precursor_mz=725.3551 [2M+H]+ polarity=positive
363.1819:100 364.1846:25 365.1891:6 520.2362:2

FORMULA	C21H22N4O2
INSTRUMENT	Bruker timsTOF Pro 2
COLLISION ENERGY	20 eV
CCS	266.4
